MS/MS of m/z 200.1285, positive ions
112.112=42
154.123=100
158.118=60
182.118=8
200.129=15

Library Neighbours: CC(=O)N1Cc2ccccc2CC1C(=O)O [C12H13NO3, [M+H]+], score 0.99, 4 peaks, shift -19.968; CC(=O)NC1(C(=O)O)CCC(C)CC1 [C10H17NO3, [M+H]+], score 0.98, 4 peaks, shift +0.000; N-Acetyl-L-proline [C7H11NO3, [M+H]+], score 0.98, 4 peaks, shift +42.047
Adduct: [M+H]+
Formula: C10H17NO3
Fragments: 158.118 C8H16NO2+; 154.123 C9H16NO+; 112.112 C7H14N+
Groups: carboxylic acid; amide
Smiles: CC(=O)NC1(C(=O)O)CCCCCC1
Instrument: Orbitrap ID-X
Collision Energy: NCE 15
